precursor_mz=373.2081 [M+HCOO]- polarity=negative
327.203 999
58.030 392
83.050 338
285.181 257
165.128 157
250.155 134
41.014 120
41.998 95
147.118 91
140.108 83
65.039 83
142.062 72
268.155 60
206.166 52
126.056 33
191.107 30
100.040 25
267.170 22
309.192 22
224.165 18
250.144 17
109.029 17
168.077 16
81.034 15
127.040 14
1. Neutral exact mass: 328.2111
2. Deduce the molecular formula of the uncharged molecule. C15H28N4O4
3. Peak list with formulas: 327.203 C15H27N4O4-, 83.050 C5H7O-, 58.030 C2H4NO-
4. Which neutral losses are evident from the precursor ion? CH2O2 (formic acid from the adduct) to 327.203
5. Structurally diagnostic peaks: 41.998 = cyanate
6. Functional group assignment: carboxylic acid; amide; alcohol; guanidine
7. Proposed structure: CCC(CC)C(NC(C)=O)C1C(N=C(N)N)CC(C(=O)O)C1O
8. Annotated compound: Peramivir
9. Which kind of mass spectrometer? Orbitrap ID-X, MSn scans merged into one pseudo-MS2
10. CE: stepped or merged NCE 15/20/40/60
